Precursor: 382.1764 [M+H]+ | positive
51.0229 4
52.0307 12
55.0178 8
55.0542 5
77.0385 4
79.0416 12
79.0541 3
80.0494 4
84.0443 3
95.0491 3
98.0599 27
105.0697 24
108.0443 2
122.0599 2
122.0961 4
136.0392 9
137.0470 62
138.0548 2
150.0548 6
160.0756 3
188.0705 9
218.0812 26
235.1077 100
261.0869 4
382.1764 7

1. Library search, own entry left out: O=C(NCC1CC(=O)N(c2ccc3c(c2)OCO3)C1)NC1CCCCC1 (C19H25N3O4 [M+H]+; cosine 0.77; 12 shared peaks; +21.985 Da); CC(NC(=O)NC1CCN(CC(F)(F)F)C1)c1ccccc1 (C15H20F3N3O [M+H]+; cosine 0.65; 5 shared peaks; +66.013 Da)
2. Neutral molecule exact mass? 381.1689
3. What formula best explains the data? C21H23N3O4
4. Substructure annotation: lactam, urea, benzene ring
5. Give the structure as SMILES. O=C(NCCc1ccccc1)NCC1CC(=O)N(c2ccc3c(c2)OCO3)C1
6. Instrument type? Orbitrap ID-X, MSn scans merged into one pseudo-MS2
7. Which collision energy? NCE 15/20/30/40/60 merged
